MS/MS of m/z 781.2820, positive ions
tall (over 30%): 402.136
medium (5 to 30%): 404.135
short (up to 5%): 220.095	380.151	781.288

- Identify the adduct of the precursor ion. [2M+Na]+
- Anyone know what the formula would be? C19H25NO5S
- Interpreted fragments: 402.136 C19H25NNaO5S+; 220.095 C10H15NNaO3+
- Functional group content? carboxylic acid, amide, sulfone, benzene ring, piperidine
- Please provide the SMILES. CC1(C(=O)O)CCN(C(=O)CCS(=O)(=O)c2ccc3c(c2)CCC3)CC1
- Instrument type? Bruker timsTOF Pro 2
- Collision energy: stepped 20/40/60 eV
- CCS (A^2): 276.8
